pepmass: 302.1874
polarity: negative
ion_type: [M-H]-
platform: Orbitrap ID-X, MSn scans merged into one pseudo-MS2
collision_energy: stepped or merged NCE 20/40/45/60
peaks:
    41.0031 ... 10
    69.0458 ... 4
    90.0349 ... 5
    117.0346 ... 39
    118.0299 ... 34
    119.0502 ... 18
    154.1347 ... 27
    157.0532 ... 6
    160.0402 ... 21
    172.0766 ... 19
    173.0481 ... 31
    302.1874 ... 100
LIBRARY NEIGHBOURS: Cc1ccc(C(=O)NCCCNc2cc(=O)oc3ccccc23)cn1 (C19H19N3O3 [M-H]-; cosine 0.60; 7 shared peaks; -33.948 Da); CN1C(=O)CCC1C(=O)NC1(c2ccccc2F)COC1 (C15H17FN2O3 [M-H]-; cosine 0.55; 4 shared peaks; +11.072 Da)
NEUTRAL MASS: 303.1947
FORMULA: C17H25N3O2
CLASS: Phenylpropanoids and polyketides > Coumarins and derivatives
SMILES: CN(C)CCCNCCCNc1cc(=O)oc2ccccc12
